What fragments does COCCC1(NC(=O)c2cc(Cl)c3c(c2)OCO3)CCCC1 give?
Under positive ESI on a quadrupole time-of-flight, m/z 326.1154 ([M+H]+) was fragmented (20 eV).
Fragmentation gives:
{"mass": [95.0861,157.0057,200.0114,294.0903], "I": [123,34,999,198]}
CCS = 173.9
